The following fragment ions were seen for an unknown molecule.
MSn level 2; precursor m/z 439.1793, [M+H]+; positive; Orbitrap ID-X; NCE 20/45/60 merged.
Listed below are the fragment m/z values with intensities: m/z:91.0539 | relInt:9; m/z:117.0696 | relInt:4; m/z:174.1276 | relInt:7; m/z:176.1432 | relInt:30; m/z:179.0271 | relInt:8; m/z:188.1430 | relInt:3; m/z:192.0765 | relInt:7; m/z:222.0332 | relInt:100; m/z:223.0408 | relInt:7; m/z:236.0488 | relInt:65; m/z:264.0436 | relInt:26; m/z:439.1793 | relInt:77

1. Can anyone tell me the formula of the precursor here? C23H27N4O3S+
2. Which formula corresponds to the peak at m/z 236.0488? C10H10N3O2S+
3. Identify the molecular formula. C23H26N4O3S
4. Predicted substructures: amide; thioether; benzene ring; pyridine; piperidine; pyrimidine
5. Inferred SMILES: C(Sc1ccnc2c1c(=O)n(C)c(=O)n2C)C(=O)N1CCC(Cc2ccccc2)CC1
